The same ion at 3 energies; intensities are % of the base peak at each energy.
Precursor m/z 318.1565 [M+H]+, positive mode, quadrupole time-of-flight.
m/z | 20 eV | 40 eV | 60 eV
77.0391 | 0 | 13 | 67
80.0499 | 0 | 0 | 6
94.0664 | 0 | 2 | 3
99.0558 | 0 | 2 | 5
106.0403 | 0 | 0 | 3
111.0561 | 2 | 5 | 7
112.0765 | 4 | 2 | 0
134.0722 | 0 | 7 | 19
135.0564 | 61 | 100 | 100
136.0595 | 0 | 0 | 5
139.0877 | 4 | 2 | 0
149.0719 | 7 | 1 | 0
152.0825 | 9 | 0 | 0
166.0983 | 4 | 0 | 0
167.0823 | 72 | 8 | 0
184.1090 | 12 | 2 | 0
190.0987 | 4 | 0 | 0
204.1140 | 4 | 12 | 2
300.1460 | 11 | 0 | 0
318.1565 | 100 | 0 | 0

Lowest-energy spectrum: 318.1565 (C15H20N5O3+) on top. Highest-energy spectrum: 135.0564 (C7H7N2O+) on top.
FRAGMENTS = 300.1460 C15H18N5O2+; 204.1140 C11H14N3O+; 184.1090 C8H14N3O2+; 167.0823 C8H11N2O2+; 135.0564 C7H7N2O+; 134.0722 C7H8N3+
FORMULA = C15H19N5O3
NAME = 5-cyclopropyl-N-[(3S,4S)-4-[(1-methyl-1H-pyrazol-4-yl)oxy]oxolan-3-yl]-1H-pyrazole-3-carboxamide
SMILES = Cn1cc(OC2COCC2NC(=O)c2cc(C3CC3)[nH]n2)cn1
